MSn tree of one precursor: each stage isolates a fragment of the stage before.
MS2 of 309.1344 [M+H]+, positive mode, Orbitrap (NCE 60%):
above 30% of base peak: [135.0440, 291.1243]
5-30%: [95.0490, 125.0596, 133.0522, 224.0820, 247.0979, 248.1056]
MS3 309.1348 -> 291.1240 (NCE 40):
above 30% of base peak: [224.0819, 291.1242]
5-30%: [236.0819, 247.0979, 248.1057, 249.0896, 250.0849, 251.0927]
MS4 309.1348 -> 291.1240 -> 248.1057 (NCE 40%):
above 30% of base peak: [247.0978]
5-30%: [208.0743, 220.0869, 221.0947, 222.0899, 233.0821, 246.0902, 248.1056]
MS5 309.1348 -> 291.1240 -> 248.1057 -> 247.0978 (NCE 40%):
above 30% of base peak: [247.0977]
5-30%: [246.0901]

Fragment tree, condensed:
C17H17N4O2+ -(H2O)-> C17H15N4O+ -(C2H3O)-> C15H12N4+ -(H)-> C15H11N4+
{"formula": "C17H16N4O2", "name": "N-{2-CYCLOPROPYL-[1,2,4]TRIAZOLO[1,5-A]PYRIDIN-8-YL}-4-METHOXYBENZAMIDE", "smiles": "COc1ccc(C(=O)Nc2cccn3nc(C4CC4)nc23)cc1"}
